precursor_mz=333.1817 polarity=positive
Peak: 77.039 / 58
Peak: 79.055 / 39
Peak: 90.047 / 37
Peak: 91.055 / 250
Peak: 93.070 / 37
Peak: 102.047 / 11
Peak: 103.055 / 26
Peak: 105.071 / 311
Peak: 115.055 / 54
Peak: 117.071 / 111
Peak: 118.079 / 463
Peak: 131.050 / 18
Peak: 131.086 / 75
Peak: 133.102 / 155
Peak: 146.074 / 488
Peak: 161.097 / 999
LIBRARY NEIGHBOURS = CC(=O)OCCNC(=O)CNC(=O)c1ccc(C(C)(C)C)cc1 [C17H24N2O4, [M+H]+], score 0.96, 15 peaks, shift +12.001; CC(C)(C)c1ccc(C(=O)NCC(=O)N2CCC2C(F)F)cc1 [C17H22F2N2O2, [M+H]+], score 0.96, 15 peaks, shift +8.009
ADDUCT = [M+H]+
CANDIDATE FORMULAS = C21H23F3 (-2.3 ppm), C18H24N2O4 (+2.5 ppm), C16H26F2N2OS (+3.1 ppm); 36 CHNOPSFCl formulas within 10 ppm
FORMULA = C18H24N2O4
DIAGNOSTIC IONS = 77.039 = phenyl
RDBE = 8
SMILES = C1(=O)OC(C)CC1NC(=O)CNC(=O)c1ccc(C(C)(C)C)cc1
INSTRUMENT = Bruker timsTOF Pro 2
COLLISION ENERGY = 60 eV
CCS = 191.1
